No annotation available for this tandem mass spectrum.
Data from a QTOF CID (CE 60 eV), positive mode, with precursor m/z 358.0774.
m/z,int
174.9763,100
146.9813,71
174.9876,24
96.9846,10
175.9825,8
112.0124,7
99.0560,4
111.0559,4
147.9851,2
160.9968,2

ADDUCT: [M+H]+
PRECURSOR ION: C15H15ClF2N3O3+
FORMULA: C15H14ClF2N3O3
RDBE: 9
GROUPS: amide; benzene ring; pyrazole; aryl fluoride; aryl chloride
SMILES: C(=O)(NC1COCC1Oc1cnn(C)c1)c1ccc(F)c(Cl)c1F
